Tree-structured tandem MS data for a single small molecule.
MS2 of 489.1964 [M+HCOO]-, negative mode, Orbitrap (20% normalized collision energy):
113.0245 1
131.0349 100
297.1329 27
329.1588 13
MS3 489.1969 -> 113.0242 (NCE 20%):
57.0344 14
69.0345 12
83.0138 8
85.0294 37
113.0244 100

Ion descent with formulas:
C22H33O12- -(C17H28O9)-> C5H5O3-
Question: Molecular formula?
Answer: C21H32O10
Question: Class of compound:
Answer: Sesquiterpenoids
Question: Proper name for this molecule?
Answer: challenge-189
Question: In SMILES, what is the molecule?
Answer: C=C(C(=O)OC1CC2(C)C(O)CCC(O)(CO)C2C(O)C1C(=C)C(=O)OC)C(O)CO
